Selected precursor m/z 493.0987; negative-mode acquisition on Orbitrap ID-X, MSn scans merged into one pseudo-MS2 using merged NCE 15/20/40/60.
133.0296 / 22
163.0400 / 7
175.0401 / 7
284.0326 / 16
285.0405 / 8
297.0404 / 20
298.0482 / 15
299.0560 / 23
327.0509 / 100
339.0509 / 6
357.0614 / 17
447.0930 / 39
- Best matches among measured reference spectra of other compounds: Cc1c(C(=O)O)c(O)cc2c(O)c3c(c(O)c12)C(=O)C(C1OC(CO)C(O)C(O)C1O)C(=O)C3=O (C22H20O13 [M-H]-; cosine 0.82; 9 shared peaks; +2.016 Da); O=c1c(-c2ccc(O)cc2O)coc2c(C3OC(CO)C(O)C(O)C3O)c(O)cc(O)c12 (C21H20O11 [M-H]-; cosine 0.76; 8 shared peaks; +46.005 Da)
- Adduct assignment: [M+HCOO]-
- Determine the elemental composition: C21H20O11
- Main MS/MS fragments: 447.0930 C21H19O11-; 327.0509 C17H11O7-; 299.0560 C16H11O6-; 297.0404 C16H9O6-; 133.0296 C8H5O2-
- Note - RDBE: 12
- What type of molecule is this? Flavonoids / Flavonoid glycosides
- Biosynthetic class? Shikimates and Phenylpropanoids; Flavonoids; Flavones
- What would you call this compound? Orientin
- Suggested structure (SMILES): O=c1cc(-c2ccc(O)c(O)c2)oc2c(C3OC(CO)C(O)C(O)C3O)c(O)cc(O)c12
- List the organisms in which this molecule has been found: Passiflora incarnata, Vitex polygama and others
